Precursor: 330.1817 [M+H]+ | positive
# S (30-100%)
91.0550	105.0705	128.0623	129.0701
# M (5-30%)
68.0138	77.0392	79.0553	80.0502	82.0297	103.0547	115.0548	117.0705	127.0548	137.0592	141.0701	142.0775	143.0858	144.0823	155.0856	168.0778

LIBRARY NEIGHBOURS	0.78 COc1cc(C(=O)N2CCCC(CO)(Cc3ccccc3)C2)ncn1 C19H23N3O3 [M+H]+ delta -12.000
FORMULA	C18H23N3O3
SMILES	COCc1nc(O)cc(N2CCC(CO)(c3ccccc3)CC2)n1
INSTRUMENT	Bruker timsTOF Pro 2
COLLISION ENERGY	60 eV
CCS	184.3
